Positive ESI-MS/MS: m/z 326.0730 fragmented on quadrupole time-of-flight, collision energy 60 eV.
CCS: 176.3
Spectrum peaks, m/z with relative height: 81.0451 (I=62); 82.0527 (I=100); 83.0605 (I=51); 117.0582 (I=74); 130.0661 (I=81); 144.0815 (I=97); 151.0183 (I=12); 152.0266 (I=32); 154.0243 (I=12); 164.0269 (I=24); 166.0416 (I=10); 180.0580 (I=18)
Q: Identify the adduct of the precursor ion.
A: [M+H]+
Q: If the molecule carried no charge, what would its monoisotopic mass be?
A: 325.0652
Q: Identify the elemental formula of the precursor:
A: C14H17ClN3O2S+
Q: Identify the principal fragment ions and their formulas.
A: 144.0815 C10H10N+; 130.0661 C9H8N+; 82.0527 C4H6N2+
Q: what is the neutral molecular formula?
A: C14H16ClN3O2S
Q: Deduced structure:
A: Cn1cc(S(=O)(=O)N2CCCCc3cc(Cl)ccc32)cn1
Q: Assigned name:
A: 7-chloro-1-[(1-methyl-1H-pyrazol-4-yl)sulfonyl]-2,3,4,5-tetrahydro-1H-1-benzazepine
